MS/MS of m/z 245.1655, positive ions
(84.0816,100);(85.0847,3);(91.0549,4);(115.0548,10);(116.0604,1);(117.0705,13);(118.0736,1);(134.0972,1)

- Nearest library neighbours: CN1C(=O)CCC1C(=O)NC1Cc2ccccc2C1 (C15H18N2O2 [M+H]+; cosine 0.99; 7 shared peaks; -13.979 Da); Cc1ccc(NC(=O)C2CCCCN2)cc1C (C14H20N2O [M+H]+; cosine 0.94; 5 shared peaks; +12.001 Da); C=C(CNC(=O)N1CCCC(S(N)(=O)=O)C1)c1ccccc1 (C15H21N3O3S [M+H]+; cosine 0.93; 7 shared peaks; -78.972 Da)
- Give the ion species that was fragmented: [M+H]+
- Candidate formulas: C12H21FN2O2 (-2.0 ppm), C15H20N2O (+2.7 ppm), C13H25O2P (-4.1 ppm), C14H25ClO (-4.8 ppm), C8H17FN8 (+9.0 ppm); 6 CHNOPSFCl formulas within 10 ppm
- Neutral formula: C15H20N2O
- Peak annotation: 117.0705 C9H9+, 115.0548 C9H7+, 84.0816 C5H10N+
- Inferred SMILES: O=C(NCC1Cc2ccccc21)C1CCCCN1
- Which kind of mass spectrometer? Bruker timsTOF Pro 2
- Energy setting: 40 eV
- CCS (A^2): 155.8
